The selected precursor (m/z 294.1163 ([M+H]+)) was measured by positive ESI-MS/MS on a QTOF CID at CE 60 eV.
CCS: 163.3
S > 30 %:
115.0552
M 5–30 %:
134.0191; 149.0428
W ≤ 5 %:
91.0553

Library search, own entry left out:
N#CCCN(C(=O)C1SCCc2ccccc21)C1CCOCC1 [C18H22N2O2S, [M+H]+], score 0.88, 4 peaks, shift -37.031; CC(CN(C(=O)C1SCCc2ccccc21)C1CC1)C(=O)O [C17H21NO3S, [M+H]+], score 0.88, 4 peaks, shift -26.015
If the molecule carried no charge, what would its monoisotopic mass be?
293.1086
Formula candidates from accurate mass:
C8H19N7OS2 (-0.8 ppm), C15H19NO3S (+1.6 ppm), C7H15F4N5O3 (-7.1 ppm), C14H22Cl2FN (-7.9 ppm); 27 CHNOPSFCl formulas within 10 ppm
Suggest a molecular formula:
C15H19NO3S
Interpreted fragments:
149.0428 C9H9S+, 134.0191 C8H6S+, 115.0552 C9H7+, 91.0553 C7H7+
Indicative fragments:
91.0553 = benzyl/tropylium
Tentative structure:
C(=O)(O)CCN(CC)C(=O)C1SCCc2ccccc21
